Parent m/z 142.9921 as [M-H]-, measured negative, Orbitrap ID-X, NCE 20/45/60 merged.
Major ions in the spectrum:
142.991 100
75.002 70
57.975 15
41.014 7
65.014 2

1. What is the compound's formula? C4H4N2O2S
2. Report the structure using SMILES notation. O=C1CC(=O)NC(S)=N1
3. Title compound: 2-THIOBARBITURIC ACID
